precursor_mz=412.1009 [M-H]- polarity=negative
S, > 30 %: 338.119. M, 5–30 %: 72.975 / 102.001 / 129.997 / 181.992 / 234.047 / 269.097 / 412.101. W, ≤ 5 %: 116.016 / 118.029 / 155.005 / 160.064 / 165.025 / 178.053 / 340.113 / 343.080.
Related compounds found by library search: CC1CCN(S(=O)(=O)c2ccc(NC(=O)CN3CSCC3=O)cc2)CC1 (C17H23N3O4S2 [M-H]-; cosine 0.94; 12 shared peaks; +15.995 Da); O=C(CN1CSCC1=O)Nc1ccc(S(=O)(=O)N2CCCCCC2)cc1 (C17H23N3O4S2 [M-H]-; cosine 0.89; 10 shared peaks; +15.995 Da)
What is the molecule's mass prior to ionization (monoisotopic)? 413.1079
Neutral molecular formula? C17H23N3O5S2
Determine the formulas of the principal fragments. 338.119 C15H20N3O4S-, 269.097 C12H17N2O3S-, 181.992 C7H4NO3S-
rdbe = 8
Suggested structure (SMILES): S(=O)(=O)(c1ccc(NC(=O)CN2CSCC2=O)cc1)N1CC(C)OC(C)C1
Compound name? N-{4-[(2,6-dimethylmorpholin-4-yl)sulfonyl]phenyl}-2-(4-oxo-1,3-thiazolidin-3-yl)acetamide
Instrument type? Bruker timsTOF Pro 2
CE: 40 eV
CCS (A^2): 204.5
